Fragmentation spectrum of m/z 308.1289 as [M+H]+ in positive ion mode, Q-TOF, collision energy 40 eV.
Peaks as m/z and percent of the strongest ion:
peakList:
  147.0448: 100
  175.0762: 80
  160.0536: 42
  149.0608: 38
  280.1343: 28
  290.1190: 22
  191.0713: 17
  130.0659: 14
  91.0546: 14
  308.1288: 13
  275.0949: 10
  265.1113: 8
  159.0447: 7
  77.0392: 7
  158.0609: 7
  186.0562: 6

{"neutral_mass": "307.1208", "neutral_losses": "H2O (water) to 290.1190; CO (carbon monoxide) to 280.1343", "diagnostic_ions": "91.0546 = benzyl/tropylium; 77.0392 = phenyl", "formula": "C19H17NO3", "smiles": "CCc1ccc2oc(C(=O)Nc3ccccc3C)cc(=O)c2c1"}
